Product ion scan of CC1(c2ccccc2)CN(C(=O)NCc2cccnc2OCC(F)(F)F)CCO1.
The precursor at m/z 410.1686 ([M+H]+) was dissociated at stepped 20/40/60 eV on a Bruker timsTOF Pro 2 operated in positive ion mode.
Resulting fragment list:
strong (>30%): 410.1695 [C20H23F3N3O3+] 190.0480 [C8H7F3NO+] 178.1235
medium (5-30%): 134.0964 [C9H12N+] 133.0891 [C9H11N+] 132.0812 [C9H10N+] 117.0695 [C9H9+] 115.0549 92.0505 91.0550
weak (<5%): 203.1183 [C12H15N2O+] 160.1128
